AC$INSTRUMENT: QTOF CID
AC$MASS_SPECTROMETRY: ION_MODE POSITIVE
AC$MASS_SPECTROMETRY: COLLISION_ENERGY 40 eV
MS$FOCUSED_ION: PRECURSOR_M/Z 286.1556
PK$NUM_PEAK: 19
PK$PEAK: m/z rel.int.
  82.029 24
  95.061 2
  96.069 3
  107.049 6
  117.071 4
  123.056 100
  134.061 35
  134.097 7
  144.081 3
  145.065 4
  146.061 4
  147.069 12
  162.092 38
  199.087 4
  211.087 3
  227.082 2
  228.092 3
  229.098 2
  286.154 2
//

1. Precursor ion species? [M+H]+
2. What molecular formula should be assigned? C16H19N3O2
3. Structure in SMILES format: Cc1ccc2c(c1)OC(C)CN2C(=O)c1cn(C)nc1C
